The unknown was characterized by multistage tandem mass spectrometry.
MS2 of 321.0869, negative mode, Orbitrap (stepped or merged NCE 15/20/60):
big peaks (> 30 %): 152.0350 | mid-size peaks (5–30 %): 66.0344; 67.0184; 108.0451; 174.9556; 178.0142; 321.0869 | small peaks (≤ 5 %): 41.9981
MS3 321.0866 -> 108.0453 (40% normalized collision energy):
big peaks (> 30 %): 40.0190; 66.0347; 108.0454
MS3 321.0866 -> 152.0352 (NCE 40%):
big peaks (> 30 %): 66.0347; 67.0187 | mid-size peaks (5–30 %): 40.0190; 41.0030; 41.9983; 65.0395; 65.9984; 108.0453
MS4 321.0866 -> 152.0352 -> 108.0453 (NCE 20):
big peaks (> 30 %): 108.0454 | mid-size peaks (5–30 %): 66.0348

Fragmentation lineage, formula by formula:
C18H13N2O4- -(C12H7NO3)-> C6H6NO-
C18H13N2O4- -(C11H7NO)-> C7H6NO3- -(CO2)-> C6H6NO-
Q: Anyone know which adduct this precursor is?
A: [M-H]-
Q: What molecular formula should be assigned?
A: C18H14N2O4
Q: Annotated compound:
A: FzM1.8
Q: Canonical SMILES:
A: O=C(Nc1cc(O)cc(C(=O)O)c1)Nc1ccc2ccccc2c1
